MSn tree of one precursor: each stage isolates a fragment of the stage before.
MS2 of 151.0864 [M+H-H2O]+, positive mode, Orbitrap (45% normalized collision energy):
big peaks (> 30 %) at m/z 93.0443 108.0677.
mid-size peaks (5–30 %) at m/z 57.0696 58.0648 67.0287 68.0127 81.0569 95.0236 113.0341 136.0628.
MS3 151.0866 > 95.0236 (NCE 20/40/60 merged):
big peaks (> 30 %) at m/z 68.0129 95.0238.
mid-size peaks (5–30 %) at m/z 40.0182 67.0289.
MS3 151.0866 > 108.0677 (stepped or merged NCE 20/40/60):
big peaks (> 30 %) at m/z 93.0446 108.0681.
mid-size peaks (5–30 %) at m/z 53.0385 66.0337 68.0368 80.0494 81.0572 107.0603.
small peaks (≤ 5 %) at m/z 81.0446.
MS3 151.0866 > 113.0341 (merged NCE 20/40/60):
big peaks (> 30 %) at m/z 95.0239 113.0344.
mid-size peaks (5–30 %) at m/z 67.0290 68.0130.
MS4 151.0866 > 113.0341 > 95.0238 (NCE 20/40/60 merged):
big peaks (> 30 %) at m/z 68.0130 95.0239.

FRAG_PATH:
C8H11N2O+ -(C4H8)-> C4H3N2O+
C8H11N2O+ -(C2H3O)-> C6H8N2+
FORMULA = C8H12N2O2
SMILES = C(=O)(O)c1nc[nH]c1C(C)(C)C
